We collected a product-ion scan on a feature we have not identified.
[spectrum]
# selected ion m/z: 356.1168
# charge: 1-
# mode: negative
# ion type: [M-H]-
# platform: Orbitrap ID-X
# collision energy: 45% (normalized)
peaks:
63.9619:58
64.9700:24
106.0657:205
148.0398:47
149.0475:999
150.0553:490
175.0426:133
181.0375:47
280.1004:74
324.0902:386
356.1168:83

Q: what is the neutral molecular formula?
C16H23NO6S
Groups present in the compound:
carboxylic acid, methoxy, aniline nitrogen, sulfonamide, benzene ring
Inferred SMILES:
C(CS(=O)(=O)Nc1ccc(C(=O)O)cc1C)(OC)C1CCOCC1
